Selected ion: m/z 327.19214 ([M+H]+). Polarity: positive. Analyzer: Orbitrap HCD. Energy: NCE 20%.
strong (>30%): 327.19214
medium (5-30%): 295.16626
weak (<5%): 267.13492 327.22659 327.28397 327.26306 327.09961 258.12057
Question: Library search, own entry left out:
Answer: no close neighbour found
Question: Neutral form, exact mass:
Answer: 326.1855
Question: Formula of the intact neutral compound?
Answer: C17H22N6O
Question: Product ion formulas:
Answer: 295.16626 C16H19N6+
Question: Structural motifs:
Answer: methoxy; aniline nitrogen; benzene ring; pyrazole; pyrimidine
Question: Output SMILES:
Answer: COCCCNc1nc(Nc2ccccc2C)c2cnn(C)c2n1
